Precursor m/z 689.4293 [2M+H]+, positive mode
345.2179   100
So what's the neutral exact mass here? 344.2100
What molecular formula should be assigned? C20H28N2O3
Instrument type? Bruker timsTOF Pro 2
Which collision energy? 20 eV
Collision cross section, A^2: 270.8
